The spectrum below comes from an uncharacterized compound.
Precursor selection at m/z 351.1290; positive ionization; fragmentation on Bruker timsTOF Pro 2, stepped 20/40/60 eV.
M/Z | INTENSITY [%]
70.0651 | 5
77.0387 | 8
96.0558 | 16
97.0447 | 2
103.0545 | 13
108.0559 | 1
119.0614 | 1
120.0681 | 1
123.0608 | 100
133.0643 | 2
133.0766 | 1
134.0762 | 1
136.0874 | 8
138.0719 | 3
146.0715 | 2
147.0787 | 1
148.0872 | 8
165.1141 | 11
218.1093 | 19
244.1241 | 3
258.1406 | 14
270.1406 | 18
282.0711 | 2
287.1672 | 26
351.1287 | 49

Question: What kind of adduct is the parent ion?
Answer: [M+H]+
Question: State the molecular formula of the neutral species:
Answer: C16H19FN4O2S
Question: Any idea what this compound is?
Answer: 1-(2-fluoro-4-methylphenyl)-N-[6-(pyrrolidin-2-yl)pyridazin-3-yl]methanesulfonamide
Question: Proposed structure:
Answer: Cc1ccc(CS(=O)(=O)Nc2ccc(C3CCCN3)nn2)c(F)c1
